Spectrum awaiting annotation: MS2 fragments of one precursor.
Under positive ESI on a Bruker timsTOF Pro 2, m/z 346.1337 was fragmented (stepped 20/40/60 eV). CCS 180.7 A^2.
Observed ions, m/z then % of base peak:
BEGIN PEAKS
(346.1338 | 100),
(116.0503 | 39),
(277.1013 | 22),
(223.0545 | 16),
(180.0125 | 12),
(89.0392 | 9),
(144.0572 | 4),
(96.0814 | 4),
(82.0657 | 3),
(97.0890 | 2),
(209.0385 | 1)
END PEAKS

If [M+H]+ is correct, the neutral compound is 346.1337 - 1.0073 = 345.1264 Da.
Of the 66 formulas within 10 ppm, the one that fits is C16H19N5O2S (+1.4 ppm, RDBE 10).
Candidate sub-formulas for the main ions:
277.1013 C14H17N2O2S+, loss of C2H3N3
223.0545 C10H11N2O2S+, loss of C6H9N3
180.0125 C8H6NO2S+, loss of C8H14N4
116.0503 C8H6N+, loss of C8H14N4O2S
96.0814 C6H10N+, loss of C10H10N4O2S
89.0392 C7H5+, loss of C9H15N5O2S
82.0657 C5H8N+, loss of C11H12N4O2S
Substructures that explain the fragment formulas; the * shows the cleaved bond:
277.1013 *CC1CCCN(S(=O)(=O)c2cc(C#N)ccc2C)C1
180.0125 *S(=O)(=O)c1cc(C#N)ccc1C
116.0503 *c1cc(C#N)ccc1C
96.0814 *CC1CCCN(*)C1
Result: 4-methyl-3-({3-[(1H-1,2,4-triazol-1-yl)methyl]piperidin-1-yl}sulfonyl)benzonitrile | C16H19N5O2S | n1cnn(CC2CCCN(S(=O)(=O)c3cc(C#N)ccc3C)C2)c1
